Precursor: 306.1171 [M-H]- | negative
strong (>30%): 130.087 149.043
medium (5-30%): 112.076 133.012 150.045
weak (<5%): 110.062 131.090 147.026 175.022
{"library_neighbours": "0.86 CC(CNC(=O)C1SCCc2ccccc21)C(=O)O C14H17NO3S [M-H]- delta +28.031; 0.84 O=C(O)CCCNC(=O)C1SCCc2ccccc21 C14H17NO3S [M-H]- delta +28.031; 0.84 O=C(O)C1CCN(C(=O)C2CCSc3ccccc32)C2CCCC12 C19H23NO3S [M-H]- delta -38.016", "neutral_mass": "307.1242", "formula": "C16H21NO3S", "fragments": "175.022 C10H7OS-; 149.043 C9H9S-; 147.026 C9H7S-; 133.012 C8H5S-; 130.087 C6H12NO2-; 112.076 C6H10NO-", "smiles": "C(=O)(NC(CC)CCC(=O)O)C1CCSc2ccccc21", "instrument": "Bruker timsTOF Pro 2", "collision_energy": "40 eV", "ccs": "174.7"}
